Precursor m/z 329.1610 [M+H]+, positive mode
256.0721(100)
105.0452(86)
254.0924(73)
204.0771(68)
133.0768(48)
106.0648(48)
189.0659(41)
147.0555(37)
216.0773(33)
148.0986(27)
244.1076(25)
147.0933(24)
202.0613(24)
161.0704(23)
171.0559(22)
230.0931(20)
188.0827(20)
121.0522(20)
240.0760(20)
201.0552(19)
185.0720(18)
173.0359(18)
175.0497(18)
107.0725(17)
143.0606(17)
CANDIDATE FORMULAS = C9H22ClFN8O2 (-0.3 ppm), C17H20N4O3 (+0.6 ppm), C14H24ClF3N2O (+2.4 ppm), C13H24F3N2O2P (+3.0 ppm), C12H26FN2O5P (-8.0 ppm); 44 CHNOPSFCl formulas within 10 ppm
FORMULA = C17H20N4O3
SMILES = o1nc(C)c(NC(=O)c2cc(C(C)C)nc3onc(C)c23)c1CC
INSTRUMENT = Bruker timsTOF Pro 2
COLLISION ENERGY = 60 eV
CCS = 173.4
